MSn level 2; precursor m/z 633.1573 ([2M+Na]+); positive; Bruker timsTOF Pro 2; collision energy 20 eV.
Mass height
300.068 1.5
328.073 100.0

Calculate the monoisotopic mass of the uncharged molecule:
305.0837
Which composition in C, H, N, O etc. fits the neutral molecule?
C12H9F2N7O
